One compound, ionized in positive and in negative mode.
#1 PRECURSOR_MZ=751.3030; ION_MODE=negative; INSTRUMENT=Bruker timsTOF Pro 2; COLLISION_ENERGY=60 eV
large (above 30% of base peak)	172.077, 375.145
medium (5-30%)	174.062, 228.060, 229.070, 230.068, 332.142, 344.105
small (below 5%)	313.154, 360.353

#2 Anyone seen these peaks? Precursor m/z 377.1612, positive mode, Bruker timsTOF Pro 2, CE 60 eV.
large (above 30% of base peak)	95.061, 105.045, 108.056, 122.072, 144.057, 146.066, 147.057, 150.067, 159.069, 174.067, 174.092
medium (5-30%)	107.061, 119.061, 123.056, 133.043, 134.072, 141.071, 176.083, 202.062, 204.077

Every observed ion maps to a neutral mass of 376.1551 from 751.3030 as [2M-H]-, 376.1539 from 377.1612 as [M+H]+.
formula: C21H20N4O3
fragments: from the [M+H]+ precursor, 174.092 C11H12NO+; 174.067 C9H8N3O+; 159.069 C8H7N4+; 147.057 C8H7N2O+; 105.045 C6H5N2+
smiles: Cn1cc(-n2cc(C(=O)N3Cc4ccc(O)cc4C4(CC4)C3)ccc2=O)cn1
